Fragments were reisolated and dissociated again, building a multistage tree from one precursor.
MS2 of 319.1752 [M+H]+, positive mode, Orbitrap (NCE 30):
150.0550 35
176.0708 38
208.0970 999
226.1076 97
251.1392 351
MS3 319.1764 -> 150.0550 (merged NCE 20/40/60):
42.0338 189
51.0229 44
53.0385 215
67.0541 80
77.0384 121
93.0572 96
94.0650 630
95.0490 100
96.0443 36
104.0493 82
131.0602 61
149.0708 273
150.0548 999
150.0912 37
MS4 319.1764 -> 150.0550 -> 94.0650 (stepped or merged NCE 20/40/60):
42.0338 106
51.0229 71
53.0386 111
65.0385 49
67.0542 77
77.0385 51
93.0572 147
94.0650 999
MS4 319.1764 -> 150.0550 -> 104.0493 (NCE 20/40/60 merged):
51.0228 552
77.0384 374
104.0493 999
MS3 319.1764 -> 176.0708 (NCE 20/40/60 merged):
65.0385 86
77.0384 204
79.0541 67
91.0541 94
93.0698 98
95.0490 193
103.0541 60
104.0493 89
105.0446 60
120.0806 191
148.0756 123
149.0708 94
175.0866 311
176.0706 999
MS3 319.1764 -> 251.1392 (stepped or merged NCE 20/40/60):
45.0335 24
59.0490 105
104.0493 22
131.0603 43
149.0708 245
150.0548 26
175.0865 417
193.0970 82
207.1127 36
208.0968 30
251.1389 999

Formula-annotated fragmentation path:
C16H23N4O3+ -(C8H15N3O)-> C8H8NO2+ -(C2O2)-> C6H8N+
C16H23N4O3+ -(C8H15N3O)-> C8H8NO2+ -(CH2O2)-> C7H6N+
C16H23N4O3+ -(C6H13N3O)-> C10H10NO2+
C16H23N4O3+ -(C3H4N2)-> C13H19N2O3+
FORMULA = C16H22N4O3
NAME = 1-(2-methoxyethyl)-4,6-dimethyl-2-oxo-N-[2-(1H-pyrazol-1-yl)ethyl]-1,2-dihydro-3-pyridinecarboxamide
SMILES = COCCn1c(C)cc(C)c(C(=O)NCCn2cccn2)c1=O
